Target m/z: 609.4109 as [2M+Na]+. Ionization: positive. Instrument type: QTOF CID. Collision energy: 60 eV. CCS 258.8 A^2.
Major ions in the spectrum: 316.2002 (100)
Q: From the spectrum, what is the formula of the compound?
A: C16H27N3O2
Q: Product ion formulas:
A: 316.2002 C16H27N3NaO2+
